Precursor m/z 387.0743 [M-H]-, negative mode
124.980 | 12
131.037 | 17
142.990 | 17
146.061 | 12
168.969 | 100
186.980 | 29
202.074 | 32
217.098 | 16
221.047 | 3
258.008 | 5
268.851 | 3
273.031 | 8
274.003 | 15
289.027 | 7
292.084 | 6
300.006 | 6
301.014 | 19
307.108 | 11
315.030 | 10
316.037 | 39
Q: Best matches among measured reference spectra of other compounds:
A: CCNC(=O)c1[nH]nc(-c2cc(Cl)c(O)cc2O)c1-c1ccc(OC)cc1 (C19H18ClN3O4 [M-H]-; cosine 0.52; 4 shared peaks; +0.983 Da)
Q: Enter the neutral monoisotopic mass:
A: 388.0826
Q: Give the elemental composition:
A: C19H17ClN2O5
Q: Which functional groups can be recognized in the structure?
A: amide, phenol, methoxy, benzene ring, aryl chloride
Q: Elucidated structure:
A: CCNC(=O)c1noc(-c2cc(Cl)c(O)cc2O)c1-c1ccc(OC)cc1
Q: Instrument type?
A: Orbitrap ID-X
Q: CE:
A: NCE 30
